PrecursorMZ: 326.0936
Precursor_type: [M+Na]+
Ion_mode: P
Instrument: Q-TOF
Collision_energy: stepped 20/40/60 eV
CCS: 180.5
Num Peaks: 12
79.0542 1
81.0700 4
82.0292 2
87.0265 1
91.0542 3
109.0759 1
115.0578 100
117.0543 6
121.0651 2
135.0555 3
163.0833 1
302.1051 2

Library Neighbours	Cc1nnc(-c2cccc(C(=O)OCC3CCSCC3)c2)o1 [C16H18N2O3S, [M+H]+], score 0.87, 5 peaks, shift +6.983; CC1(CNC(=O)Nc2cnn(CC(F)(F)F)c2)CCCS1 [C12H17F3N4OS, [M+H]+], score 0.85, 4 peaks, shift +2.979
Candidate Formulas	C15H17N3O2S (+0.8 ppm), C15H14F5N (-0.9 ppm), C12H15F2N3O4 (+4.3 ppm), C9H22ClN3O4S (+8.0 ppm), C13H16F3N3S (+8.8 ppm); 45 CHNOPSFCl formulas within 10 ppm
Formula	C15H17N3O2S
Fragments	117.0543 C6H8NNa+; 115.0578 C6H11S+; 81.0700 C6H9+
Smiles	O=C(OCC1CCSCC1)c1cccc(-n2cccn2)n1
